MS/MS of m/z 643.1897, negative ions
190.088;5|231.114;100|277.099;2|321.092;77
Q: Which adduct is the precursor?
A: [2M-H]-
Q: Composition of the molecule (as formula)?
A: C15H18N2O4S
Q: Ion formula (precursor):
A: C30H35N4O8S2-
Q: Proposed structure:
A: CC(=O)NCc1ccc(C(=O)NC2(C(=O)O)CCSC2)cc1
Q: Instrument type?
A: Bruker timsTOF Pro 2
Q: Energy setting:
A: stepped 20/40/60 eV
Q: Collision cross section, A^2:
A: 243.5
